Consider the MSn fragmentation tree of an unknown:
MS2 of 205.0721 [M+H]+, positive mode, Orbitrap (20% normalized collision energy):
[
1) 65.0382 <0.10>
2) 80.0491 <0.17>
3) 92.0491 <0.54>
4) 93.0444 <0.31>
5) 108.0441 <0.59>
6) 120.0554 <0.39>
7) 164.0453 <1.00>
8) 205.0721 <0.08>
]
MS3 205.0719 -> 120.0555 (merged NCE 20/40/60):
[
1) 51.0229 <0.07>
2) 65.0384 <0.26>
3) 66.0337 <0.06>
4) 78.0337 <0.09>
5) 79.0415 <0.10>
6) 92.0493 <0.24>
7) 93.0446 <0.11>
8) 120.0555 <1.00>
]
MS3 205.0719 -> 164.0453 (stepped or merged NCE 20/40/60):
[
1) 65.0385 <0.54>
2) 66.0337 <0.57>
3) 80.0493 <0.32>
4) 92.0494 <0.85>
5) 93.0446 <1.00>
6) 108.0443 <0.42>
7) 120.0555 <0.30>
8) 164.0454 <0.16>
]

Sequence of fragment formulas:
C9H9N4O2+ -(C2H3N)-> C7H6N3O2+
1. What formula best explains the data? C9H8N4O2
2. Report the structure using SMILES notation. Cc1nn(-c2cccnc2)nc1C(=O)O
3. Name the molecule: 5-methyl-2-(pyridin-3-yl)-2H-1,2,3-triazole-4-carboxylic acid
